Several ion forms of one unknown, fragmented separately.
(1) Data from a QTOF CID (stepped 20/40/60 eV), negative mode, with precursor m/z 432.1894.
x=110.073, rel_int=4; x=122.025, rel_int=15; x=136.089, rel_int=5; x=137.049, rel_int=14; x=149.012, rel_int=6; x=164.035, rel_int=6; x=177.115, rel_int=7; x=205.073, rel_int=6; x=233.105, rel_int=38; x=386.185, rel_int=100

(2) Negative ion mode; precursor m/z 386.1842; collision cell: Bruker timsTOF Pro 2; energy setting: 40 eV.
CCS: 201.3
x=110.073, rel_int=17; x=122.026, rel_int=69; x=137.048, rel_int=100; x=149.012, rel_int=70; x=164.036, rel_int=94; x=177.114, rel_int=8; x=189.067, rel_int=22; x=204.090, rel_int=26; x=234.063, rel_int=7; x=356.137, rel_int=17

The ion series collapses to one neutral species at 387.1912 from 432.1894 as [M+HCOO]-; 387.1915 from 386.1842 as [M-H]-.
Formula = C19H25N5O4
Fragments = from the [M+HCOO]- precursor, 386.185 C19H24N5O4-; 233.105 C11H13N4O2-; 177.115 C9H13N4-; 164.035 C8H6NO3-; 122.025 C6H4NO2-
Smiles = COc1ccc(NC(=O)NC2CCCN(c3cc(C)nn3C)C2=O)cc1OC
